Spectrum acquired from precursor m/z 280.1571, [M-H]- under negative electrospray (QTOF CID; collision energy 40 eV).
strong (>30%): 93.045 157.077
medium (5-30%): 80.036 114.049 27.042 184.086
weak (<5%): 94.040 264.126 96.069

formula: C16H19N5
smiles: CC(NCc1cn(C)nc1-c1ccccc1)c1c[nH]cn1
name: [1-(1H-imidazol-4-yl)ethyl][(1-methyl-3-phenyl-1H-pyrazol-4-yl)methyl]amine
